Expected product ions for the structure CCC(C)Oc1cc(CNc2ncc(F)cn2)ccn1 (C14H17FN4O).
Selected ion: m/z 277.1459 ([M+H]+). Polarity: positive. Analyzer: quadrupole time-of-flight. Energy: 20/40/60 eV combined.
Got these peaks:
large (over 30%): 221.0840 [C10H10FN4O+]
medium (5 to 30%): 80.0498 [C5H6N+], 108.0446 [C6H6NO+], 114.0468 [C4H5FN3+]
small (up to 5%): 176.0623, 126.0464 [C5H5FN3+], 109.0521, 96.0451 [C5H6NO+], 91.0418, 78.0341 [C5H4N+]
